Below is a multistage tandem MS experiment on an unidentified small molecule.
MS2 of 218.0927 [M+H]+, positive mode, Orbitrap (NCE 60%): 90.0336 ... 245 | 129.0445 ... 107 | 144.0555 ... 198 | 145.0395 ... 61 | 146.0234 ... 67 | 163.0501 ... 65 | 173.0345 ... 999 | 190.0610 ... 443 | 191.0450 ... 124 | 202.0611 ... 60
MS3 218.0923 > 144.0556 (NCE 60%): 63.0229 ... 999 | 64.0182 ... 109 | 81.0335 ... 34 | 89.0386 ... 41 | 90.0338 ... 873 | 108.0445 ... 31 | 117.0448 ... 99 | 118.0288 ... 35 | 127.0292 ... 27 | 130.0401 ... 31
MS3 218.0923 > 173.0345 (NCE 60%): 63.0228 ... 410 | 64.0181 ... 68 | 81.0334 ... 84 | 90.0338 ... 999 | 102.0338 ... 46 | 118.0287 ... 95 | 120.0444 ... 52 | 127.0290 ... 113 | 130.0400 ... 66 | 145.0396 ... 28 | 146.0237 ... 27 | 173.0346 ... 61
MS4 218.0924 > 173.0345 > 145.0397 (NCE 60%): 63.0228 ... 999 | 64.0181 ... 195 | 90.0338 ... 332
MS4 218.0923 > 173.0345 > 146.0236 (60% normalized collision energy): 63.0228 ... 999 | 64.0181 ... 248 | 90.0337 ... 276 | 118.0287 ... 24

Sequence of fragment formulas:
C11H12N3O2+ -(C3H6O2)-> C8H6N3+
C11H12N3O2+ -(C2H7N)-> C9H5N2O2+ -(CO)-> C8H5N2O+
C11H12N3O2+ -(C2H7N)-> C9H5N2O2+ -(CHN)-> C8H4NO2+
Q: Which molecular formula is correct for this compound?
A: C11H11N3O2
Q: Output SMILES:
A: CCNc1ncnc2cc(C(=O)O)ccc12
